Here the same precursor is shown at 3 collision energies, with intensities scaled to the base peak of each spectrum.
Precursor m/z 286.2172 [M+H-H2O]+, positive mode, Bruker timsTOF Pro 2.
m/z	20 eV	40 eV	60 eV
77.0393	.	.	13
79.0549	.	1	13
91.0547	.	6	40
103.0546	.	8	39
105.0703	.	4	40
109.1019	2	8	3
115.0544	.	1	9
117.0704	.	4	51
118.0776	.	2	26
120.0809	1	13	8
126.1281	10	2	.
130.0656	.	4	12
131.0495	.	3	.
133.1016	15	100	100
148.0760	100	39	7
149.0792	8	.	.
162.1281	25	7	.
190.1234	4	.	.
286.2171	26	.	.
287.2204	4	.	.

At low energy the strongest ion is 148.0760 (C9H10NO+), but at high energy 133.1016 (C10H13+) outgrows it.
MS2 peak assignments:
162.1281 C11H16N+, 148.0760 C9H10NO+, 133.1016 C10H13+, 130.0656 C9H8N+, 120.0809 C8H10N+, 118.0776 C9H10+, 117.0704 C9H9+, 105.0703 C8H9+
Chemical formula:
C19H29NO2
Give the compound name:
N-[(1-hydroxy-2,2-dimethylcyclopentyl)methyl]-2-[3-(propan-2-yl)phenyl]acetamide
Compound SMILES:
C(C(=O)NCC1(O)CCCC1(C)C)c1cccc(C(C)C)c1
